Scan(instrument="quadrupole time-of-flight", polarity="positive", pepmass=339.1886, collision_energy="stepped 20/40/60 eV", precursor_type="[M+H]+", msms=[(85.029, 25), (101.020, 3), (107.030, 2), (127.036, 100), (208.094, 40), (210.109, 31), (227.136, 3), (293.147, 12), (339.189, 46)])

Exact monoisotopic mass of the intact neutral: 338.1806. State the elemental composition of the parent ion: C18H25F2N2O2+. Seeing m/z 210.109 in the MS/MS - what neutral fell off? C6H11NO2. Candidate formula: C18H24F2N2O2. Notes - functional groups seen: amide, tertiary amine, benzene ring, piperidine, aryl fluoride. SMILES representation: c1(F)ccc(CN2CCC(NC(=O)C3CC3OCC)CC2)cc1F.
